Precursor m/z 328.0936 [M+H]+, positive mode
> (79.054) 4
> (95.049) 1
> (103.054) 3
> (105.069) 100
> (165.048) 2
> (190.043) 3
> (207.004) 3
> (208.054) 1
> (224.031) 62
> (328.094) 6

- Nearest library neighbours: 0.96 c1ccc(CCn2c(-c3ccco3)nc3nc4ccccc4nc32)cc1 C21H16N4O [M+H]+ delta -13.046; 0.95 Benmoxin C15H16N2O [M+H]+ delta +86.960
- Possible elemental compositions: C9H19ClN5O4P (0.0 ppm), C17H17N3S2 (-0.2 ppm), C16H13N3O5 (+2.5 ppm), C14H15F2N3O2S (+3.1 ppm), C11H19ClF5NS (+5.0 ppm); 32 CHNOPSFCl formulas within 5 ppm
- Molecular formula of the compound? C17H17N3S2
- Precursor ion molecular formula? C17H18N3S2+
- Top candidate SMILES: Nc1nc(SCCc2ccccc2)nc2sc3c(c12)CCC3
- Instrument: Orbitrap ID-X
- Which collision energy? NCE 45%
